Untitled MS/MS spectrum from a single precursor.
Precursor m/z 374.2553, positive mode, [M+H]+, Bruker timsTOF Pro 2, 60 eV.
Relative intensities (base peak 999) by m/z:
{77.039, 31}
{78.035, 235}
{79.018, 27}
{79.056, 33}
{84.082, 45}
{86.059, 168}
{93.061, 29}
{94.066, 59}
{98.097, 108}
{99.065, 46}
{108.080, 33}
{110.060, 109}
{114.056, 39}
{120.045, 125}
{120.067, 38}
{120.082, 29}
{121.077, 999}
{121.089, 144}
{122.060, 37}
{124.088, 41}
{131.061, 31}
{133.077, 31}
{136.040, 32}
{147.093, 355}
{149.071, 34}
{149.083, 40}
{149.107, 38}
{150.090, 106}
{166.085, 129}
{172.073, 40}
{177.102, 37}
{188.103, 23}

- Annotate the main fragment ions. 147.093 C9H11N2+, 121.089 C8H11N+, 121.077 C7H9N2+, 86.059 C4H8NO+, 78.035 C5H4N+
- Which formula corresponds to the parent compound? C20H31N5O2
- DBE: 8
- Functional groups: amide; secondary amine; tertiary amine; aniline nitrogen; pyridine; piperidine; piperazine
- What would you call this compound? 2-(3-{[4-(pyridin-2-yl)piperazin-1-yl]methyl}piperidine-1-carbonyl)morpholine
- Give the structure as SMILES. O=C(C1CNCCO1)N1CCCC(CN2CCN(c3ccccn3)CC2)C1
